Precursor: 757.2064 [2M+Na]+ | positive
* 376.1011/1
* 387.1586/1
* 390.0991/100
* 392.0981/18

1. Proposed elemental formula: C20H18ClN3O2
2. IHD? 13
3. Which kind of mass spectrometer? Bruker timsTOF Pro 2
4. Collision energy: 40 eV
5. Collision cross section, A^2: 260.3
